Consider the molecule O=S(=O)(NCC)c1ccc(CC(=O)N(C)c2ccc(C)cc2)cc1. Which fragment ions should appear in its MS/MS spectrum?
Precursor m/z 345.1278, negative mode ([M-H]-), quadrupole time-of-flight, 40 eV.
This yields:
strong (>30%): 120.0818
medium (5-30%): 64.9714 108.0130 132.0452 197.0511 223.0987 224.0370 345.1280
weak (<5%): 63.9625 91.0533 154.0104 198.0605 238.1243 253.0699 302.0871 317.1011
Collision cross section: 180.3
